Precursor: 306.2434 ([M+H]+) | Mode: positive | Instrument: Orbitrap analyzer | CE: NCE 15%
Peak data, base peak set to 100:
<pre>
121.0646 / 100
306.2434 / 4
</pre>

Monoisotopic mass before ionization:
305.2355
Candidate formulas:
C12H31N7S (-0.1 ppm), C16H32FNO3 (-1.6 ppm), C19H31NO2 (+2.1 ppm), C14H32ClN5 (+4.9 ppm)
Which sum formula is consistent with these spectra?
C19H31NO2
What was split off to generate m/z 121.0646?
C11H23NO
Give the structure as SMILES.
COc1ccc(CNC2CC(C(C)C)OC(C(C)C)C2)cc1
Name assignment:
2,6-diisopropyl-N-(4-methoxybenzyl)tetrahydro-2h-pyran-4-amine
